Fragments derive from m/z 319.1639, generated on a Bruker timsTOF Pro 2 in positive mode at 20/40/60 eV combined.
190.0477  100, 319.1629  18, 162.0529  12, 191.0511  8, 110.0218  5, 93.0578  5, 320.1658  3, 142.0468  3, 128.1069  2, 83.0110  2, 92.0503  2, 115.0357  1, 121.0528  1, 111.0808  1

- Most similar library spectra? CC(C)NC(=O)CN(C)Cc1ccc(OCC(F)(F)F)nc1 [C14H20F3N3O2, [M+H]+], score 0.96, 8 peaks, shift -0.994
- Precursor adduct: [M+H]+
- So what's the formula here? C15H21F3N2O2
- Please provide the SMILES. C1CCCOC1C(C)NCc1ccc(OCC(F)(F)F)nc1
